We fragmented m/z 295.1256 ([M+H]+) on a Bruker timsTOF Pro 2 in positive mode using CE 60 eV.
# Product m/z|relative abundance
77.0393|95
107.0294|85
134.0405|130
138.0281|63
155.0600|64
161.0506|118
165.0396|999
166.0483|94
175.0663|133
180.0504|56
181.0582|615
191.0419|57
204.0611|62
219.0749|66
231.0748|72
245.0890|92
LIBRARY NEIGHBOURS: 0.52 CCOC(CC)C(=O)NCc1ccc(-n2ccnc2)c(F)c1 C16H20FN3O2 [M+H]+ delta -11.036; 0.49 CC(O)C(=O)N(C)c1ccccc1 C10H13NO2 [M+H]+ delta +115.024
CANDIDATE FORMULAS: C15H16F2N2O2 (+1.2 ppm), C18H18N2S (-2.5 ppm), C12H23ClN2O2S (+4.9 ppm), C9H19ClN6O3 (-8.1 ppm); 30 CHNOPSFCl formulas within 10 ppm
FORMULA: C15H16F2N2O2
FRAGMENTS: 181.0582 C9H7F2N2+, 175.0663 C10H8FN2+, 165.0396 C9H5F2N+
SMILES: c1cc(NCC2(O)CCOCC2)c2c(F)ccc(F)c2n1
